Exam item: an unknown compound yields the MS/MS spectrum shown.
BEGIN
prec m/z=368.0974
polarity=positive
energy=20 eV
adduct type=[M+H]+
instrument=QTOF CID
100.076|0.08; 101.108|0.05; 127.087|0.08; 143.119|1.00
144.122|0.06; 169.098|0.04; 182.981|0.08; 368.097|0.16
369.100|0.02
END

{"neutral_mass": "367.0895", "formula": "C16H22BrN3O2", "smiles": "CC(=O)N1CCCN(C(=O)NCc2cc(C)ccc2Br)CC1", "name": "4-acetyl-N-[(2-bromo-5-methylphenyl)methyl]-1,4-diazepane-1-carboxamide"}
